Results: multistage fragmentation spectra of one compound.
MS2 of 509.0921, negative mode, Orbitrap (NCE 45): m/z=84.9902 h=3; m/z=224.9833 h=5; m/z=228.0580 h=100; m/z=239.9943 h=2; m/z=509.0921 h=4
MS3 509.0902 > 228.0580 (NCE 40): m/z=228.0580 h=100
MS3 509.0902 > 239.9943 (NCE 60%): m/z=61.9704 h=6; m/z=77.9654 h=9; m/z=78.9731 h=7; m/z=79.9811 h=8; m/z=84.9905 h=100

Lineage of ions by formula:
C24H21ClF3N2O3S- -(C10H10F3NO3S)-> C14H11ClN-
C24H21ClF3N2O3S- -(C17H16ClN)-> C7H5F3NO3S-
Ionization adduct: [M-H]-
Based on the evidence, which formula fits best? C24H22ClF3N2O3S
Elucidated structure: O=S(=O)(NCCCN1c2ccccc2CCc2ccc(Cl)cc21)c1ccc(OC(F)(F)F)cc1
Which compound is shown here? RTC-5
